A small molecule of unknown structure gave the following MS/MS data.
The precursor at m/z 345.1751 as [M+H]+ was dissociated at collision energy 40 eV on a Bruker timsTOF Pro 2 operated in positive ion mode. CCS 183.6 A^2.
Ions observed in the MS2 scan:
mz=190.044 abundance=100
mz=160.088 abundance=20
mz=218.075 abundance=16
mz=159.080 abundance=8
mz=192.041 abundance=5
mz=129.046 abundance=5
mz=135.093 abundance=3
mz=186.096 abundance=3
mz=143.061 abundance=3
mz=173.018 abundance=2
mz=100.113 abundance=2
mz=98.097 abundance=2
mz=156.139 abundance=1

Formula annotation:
C18H24N4OS
Deduced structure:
CC1CCN(C(=O)C(C)SCc2nc(N)c3ccccc3n2)CC1
Compound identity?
2-{[(4-aminoquinazolin-2-yl)methyl]sulfanyl}-1-(4-methylpiperidin-1-yl)propan-1-one
